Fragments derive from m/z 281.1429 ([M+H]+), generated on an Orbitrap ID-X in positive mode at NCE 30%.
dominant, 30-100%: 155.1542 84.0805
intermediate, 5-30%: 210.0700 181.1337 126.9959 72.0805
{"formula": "C13H20N4OS", "rdbe": "6", "smiles": "O=C(Nc1nccs1)N1CCCC1CN1CCCC1"}
